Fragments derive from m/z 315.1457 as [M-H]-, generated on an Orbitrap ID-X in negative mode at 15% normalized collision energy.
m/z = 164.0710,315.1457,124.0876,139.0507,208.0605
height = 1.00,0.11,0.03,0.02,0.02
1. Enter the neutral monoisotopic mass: 316.1535
2. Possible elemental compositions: C12H25FO8 (-1.2 ppm), C16H20N4O3 (-1.8 ppm), C11H23F3N4OS (-4.7 ppm); 20 CHNOPSFCl formulas within 5 ppm
3. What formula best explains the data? C16H20N4O3
4. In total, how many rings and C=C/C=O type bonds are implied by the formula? 9
5. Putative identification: 1-(2,2-dimethyl-1,3-dioxaindan-5-yl)-3-(3-ethyl-1-methyl-1H-pyrazol-4-yl)urea
6. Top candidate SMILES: CCc1nn(C)cc1NC(=O)Nc1ccc2c(c1)OC(C)(C)O2
